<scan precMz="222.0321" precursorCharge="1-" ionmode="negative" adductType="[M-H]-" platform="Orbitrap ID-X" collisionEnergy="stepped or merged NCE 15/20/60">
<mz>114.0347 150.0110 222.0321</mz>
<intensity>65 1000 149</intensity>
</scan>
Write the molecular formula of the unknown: C11H10ClNO2
Label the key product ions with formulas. 150.0110 C8H5ClN-, 114.0347 C8H4N-
Ring/double-bond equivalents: 7
Connectivity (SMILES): O=C(O)CCn1ccc2ccc(Cl)cc21
Name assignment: 3-(6-chloro-1H-indol-1-yl)propanoic acid
